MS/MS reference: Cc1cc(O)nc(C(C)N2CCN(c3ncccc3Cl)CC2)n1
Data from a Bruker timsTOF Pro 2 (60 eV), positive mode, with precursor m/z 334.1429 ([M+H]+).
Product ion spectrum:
68.050 [12] C4H6N+
93.046 [11]
111.996 [80] C5H3ClN+
120.069 [6] C7H8N2+
128.028 [22]
129.021 [30] C5H6ClN2+
145.078 [10]
153.022 [7] C7H6ClN2+
155.038 [72] C7H8ClN2+
166.030 [27]
181.053 [100] C9H10ClN2+
CCS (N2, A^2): 178.1
